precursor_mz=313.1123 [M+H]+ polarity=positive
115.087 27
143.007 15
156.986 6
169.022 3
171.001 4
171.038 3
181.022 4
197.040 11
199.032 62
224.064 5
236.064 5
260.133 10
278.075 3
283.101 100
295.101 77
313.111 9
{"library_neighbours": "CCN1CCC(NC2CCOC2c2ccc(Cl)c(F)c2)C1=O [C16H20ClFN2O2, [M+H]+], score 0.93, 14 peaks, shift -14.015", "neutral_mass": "312.1041", "candidate_formulas": "C7H16F4N4O5 (-2.1 ppm), C15H18ClFN2O2 (+3.0 ppm), C9H13FN10S (+6.7 ppm), C12H22ClFN2O2S (-7.8 ppm), C10H16ClF3N6 (-8.6 ppm); 51 CHNOPSFCl formulas within 10 ppm", "formula": "C15H18ClFN2O2", "smiles": "CN1CCC(NC2CCOC2c2ccc(Cl)c(F)c2)C1=O", "instrument": "Bruker timsTOF Pro 2", "collision_energy": "20 eV", "ccs": "174.8"}
